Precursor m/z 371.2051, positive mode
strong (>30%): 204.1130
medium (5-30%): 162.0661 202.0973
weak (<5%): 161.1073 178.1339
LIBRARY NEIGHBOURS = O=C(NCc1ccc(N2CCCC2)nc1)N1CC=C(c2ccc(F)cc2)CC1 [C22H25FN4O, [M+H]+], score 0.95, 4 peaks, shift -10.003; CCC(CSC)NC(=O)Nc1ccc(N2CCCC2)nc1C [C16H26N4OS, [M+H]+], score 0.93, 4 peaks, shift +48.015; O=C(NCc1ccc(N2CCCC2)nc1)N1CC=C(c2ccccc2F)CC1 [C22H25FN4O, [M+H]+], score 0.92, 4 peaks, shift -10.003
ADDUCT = [M+H]+
FORMULA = C18H25F3N4O
SMILES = FC(F)(F)C1CCC(NC(=O)NCc2ccnc(N3CCCC3)c2)CC1
INSTRUMENT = Orbitrap ID-X
COLLISION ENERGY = 60% (normalized)
